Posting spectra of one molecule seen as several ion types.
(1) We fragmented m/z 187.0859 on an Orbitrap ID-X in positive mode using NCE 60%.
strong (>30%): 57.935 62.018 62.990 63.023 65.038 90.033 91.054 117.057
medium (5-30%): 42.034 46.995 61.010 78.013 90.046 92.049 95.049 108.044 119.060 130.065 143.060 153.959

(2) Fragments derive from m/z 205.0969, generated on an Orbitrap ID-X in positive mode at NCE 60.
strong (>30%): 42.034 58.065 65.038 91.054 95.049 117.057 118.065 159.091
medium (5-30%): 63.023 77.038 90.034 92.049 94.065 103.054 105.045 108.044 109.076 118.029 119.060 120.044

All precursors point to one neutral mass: 204.0892 from 187.0859 as [M+H-H2O]+; 204.0896 from 205.0969 as [M+H]+.
Q: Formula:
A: C11H12N2O2
Q: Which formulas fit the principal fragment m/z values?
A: from the [M+H]+ precursor, 118.065 C8H8N+, 117.057 C8H7N+, 95.049 C6H7O+, 58.065 C3H8N+, 42.034 C2H4N+
Q: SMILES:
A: CC1=NN(c2ccc(C(=O)O)cc2)CC1
Q: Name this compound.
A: 4-(3-methyl-4,5-dihydro-1H-pyrazol-1-yl)benzoic acid
